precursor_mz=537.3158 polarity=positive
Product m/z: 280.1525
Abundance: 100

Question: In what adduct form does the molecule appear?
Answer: [2M+Na]+
Question: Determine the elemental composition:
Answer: C13H23NO4
Question: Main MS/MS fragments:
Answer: 280.1525 C13H23NNaO4+
Question: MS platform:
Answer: Bruker timsTOF Pro 2
Question: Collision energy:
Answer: stepped 20/40/60 eV
Question: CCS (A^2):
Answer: 218.7
